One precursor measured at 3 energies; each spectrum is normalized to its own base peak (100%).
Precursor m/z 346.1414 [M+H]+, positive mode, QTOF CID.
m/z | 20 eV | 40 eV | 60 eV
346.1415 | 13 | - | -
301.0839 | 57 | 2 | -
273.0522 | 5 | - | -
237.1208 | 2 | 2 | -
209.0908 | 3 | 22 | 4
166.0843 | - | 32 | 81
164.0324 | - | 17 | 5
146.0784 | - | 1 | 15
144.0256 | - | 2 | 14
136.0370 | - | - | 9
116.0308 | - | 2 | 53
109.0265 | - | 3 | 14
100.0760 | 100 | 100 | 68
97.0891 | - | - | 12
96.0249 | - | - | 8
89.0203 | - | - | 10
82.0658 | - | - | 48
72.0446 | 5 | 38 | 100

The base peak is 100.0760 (C5H10NO+) when the collision energy is low and 72.0446 (C3H6NO+) when it is high.
Q: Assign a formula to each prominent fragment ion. 301.0839 C10H16F3N2O3S+; 164.0324 C6H5F3NO+; 144.0256 C6H4F2NO+; 116.0308 C5H4F2N+; 109.0265 C4H4F3+; 100.0760 C5H10NO+; 89.0203 C4H3F2+; 82.0658 C5H8N+
Candidate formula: C12H22F3N3O3S
Structure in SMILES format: CCN(CC)C(=O)N1CC(C(F)(F)F)C(S(=O)(=O)N(C)C)C1
